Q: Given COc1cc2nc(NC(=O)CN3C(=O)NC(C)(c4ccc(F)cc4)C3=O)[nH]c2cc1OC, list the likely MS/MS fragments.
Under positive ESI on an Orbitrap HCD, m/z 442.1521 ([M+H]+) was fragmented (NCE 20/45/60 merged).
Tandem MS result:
| m/z | rel. int. | ion |
|---|---|---|
| 73.064 | 3 |  |
| 109.044 | 26 | C7H6F+ |
| 121.044 | 6 | C8H6F+ |
| 138.071 | 4 | C8H9FN+ |
| 150.071 | 18 | C9H9FN+ |
| 163.074 | 8 | C8H9N3O+ |
| 164.050 | 11 | C9H7FNO+ |
| 178.061 | 34 | C8H8N3O2+ |
| 179.069 | 21 | C8H9N3O2+ |
| 190.061 | 2 | C9H8N3O2+ |
| 193.078 | 13 |  |
| 194.093 | 100 | C9H12N3O2+ |
| 206.093 | 4 | C10H12N3O2+ |
| 220.072 | 8 | C10H10N3O3+ |
| 277.095 | 3 |  |
| 442.152 | 46 | C21H21FN5O5+ |
